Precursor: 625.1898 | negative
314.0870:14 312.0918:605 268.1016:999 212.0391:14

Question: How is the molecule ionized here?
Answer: [2M-H]-
Question: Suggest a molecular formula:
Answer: C14H19NO5S
Question: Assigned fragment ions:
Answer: 312.0918 C14H18NO5S-; 268.1016 C13H18NO3S-
Question: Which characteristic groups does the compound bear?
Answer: carboxylic acid, methoxy, sulfonamide, benzene ring, piperidine
Question: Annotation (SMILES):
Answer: COc1cccc(S(=O)(=O)N2CC(C(=O)O)CCC2C)c1
Question: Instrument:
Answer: Bruker timsTOF Pro 2
Question: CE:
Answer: 40 eV
Question: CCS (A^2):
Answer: 234.8
